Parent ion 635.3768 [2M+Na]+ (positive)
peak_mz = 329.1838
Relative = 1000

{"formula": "C17H26N2O3", "fragments": "329.1838 C17H26N2NaO3+", "rdbe": "6", "instrument": "Bruker timsTOF Pro 2", "collision_energy": "60 eV", "ccs": "263.2"}
